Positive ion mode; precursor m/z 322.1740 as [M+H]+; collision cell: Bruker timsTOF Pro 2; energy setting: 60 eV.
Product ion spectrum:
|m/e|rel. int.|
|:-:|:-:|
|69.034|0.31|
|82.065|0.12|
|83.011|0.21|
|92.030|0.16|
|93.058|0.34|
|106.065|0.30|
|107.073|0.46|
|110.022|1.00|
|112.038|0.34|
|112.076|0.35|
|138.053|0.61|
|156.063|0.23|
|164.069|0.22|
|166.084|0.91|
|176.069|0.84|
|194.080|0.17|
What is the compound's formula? C14H22F3N3O2
Structural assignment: C(CNC(=O)C1CCN(CC(F)(F)F)CC1)NC(=O)C1CC1
